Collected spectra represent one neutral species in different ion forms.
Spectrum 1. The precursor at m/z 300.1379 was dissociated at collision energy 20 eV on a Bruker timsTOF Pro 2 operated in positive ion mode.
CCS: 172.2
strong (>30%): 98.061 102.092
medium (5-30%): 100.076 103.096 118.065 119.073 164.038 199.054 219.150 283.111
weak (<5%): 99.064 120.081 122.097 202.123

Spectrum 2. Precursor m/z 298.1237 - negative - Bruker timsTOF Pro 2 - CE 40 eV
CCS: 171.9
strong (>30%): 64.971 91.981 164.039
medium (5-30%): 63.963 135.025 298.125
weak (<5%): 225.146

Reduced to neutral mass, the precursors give 299.1306 from 300.1379 as [M+H]+; 299.1310 from 298.1237 as [M-H]-.
Formula: C13H21N3O3S
Fragments: from the [M+H]+ precursor, 283.111 C13H19N2O3S+; 199.054 C8H11N2O2S+; 118.065 C8H8N+; 102.092 C5H12NO+; 98.061 C5H8NO+
Smiles: CC1CN(S(=O)(=O)NCC(N)c2ccccc2)CCO1
